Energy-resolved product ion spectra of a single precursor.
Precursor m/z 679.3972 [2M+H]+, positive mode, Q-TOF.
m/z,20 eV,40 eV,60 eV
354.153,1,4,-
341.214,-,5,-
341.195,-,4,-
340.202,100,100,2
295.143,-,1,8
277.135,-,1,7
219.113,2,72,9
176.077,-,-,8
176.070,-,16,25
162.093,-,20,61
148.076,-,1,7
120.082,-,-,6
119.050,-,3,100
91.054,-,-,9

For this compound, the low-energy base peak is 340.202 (C20H26N3O2+) and the high-energy base peak is 119.050 (C8H7O+).
{"fragments": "340.202 C20H26N3O2+; 219.113 C12H15N2O2+; 176.070 C10H10NO2+; 162.093 C10H12NO+; 119.050 C8H7O+", "formula": "C20H25N3O2", "smiles": "CCc1ccccc1NC(=O)CNC(=O)c1ccc(CN(C)C)cc1"}
